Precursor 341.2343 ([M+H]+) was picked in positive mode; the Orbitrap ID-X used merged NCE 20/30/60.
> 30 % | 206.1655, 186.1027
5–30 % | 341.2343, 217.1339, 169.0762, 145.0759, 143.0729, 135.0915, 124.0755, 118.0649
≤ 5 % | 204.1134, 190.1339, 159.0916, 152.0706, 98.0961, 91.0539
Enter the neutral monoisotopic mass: 340.2263. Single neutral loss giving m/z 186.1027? C9H17NO. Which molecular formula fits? C20H28N4O. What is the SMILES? Cc1cc(C)n(-c2ccc(CNC3CCCC34CCOCC4)cn2)n1.
